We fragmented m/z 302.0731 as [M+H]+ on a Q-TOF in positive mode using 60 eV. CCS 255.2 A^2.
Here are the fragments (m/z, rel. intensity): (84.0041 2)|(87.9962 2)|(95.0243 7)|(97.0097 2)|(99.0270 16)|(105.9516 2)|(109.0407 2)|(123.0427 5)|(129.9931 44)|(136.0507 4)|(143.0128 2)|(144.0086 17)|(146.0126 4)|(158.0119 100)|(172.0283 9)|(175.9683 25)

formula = C12H16ClN3O2S
smiles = O=c1[nH]ncc(N2CCSC3(CCOCC3)C2)c1Cl
